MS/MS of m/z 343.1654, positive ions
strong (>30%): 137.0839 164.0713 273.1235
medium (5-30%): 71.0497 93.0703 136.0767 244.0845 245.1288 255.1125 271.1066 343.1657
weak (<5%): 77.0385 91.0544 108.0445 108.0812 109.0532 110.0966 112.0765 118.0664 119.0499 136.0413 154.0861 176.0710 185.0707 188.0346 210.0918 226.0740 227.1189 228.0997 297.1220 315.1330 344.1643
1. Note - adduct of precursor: [M+H]+
2. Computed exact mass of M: 342.1580
3. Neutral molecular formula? C19H22N2O4
4. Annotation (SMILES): CCCc1cc(C(=O)Nc2ccc(OC3CCOC3)cc2)cc(=O)[nH]1
5. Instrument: Bruker timsTOF Pro 2
6. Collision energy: 40 eV
7. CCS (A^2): 179.4
